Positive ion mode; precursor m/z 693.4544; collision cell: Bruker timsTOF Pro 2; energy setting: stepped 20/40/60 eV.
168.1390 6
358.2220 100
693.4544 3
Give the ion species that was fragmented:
[2M+Na]+
Anyone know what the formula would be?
C17H29N5O2
2D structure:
C1CCC2(CCCN(Cc3nnnn3CC3CCOCC3)C2)OC1
